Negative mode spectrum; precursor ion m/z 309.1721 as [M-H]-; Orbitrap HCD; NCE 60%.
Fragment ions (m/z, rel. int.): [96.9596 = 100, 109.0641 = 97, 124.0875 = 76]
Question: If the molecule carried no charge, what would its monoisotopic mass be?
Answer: 310.1794
Question: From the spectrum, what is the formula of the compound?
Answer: C18H22N4O
Question: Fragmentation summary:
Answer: 124.0875 C6H10N3-; 109.0641 C5H7N3-
Question: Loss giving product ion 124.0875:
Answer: C12H11NO
Question: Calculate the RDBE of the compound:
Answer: 10
Question: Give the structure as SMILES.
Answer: c1ccc2c(c1)c(C(C)C(=O)Nc1cc(CC)nn1C)cn2C
